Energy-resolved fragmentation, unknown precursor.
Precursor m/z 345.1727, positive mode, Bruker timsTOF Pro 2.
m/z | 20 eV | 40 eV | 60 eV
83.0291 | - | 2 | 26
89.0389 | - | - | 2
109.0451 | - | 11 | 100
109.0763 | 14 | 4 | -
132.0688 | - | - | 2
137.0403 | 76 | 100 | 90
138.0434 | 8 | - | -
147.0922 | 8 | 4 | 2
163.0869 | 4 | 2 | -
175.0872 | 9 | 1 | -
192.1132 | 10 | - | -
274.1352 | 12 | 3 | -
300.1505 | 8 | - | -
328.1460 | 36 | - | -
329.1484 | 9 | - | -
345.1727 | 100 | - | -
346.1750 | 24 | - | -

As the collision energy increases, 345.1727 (C18H22FN4O2+) gives way to 109.0451 (C7H6F+) as the dominant ion.
Question: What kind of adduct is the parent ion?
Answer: [M+H]+
Question: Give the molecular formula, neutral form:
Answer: C18H21FN4O2
Question: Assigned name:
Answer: (3R,4S)-4-(1,5-dimethyl-1H-pyrazol-4-yl)-1-(2-fluoro-3-methylbenzoyl)pyrrolidine-3-carboxamide
Question: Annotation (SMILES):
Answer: Cc1cccc(C(=O)N2CC(C(N)=O)C(c3cnn(C)c3C)C2)c1F
